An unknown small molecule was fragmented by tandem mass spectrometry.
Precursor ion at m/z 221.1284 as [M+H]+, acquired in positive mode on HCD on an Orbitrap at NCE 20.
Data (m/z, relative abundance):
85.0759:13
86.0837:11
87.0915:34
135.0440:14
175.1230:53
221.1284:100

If [M+H]+ is correct, the neutral compound is 221.1284 - 1.0073 = 220.1211 Da.
Mass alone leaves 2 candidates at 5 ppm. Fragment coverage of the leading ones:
C12H16N2O2 -0.2 ppm, 100%
C7H17ClN6 +3.6 ppm, 46%
The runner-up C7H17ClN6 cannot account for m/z 175.1230, which C12H16N2O2 explains as C11H15N2+.
C12H16N2O2 (-0.2 ppm, RDBE 6) gives the best fit to the product ions.
Main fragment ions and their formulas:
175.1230 C11H15N2+, loss of formic acid (or H2O + CO) (CH2O2)
135.0440 C8H7O2+, loss of C4H10N2
87.0915 C4H11N2+, loss of C8H6O2
86.0837 C4H10N2+, loss of C8H7O2
85.0759 C4H9N2+, loss of C8H8O2
Portions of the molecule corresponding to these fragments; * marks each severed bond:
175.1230 *C(c1ccccc1)N1CCNCC1
135.0440 *C(C(=O)O)c1ccccc1
87.0915 *N1CCNCC1
86.0837 *N1CCNCC1
Formula C12H16N2O2 - structure O=C(O)C(c1ccccc1)N1CCNCC1.
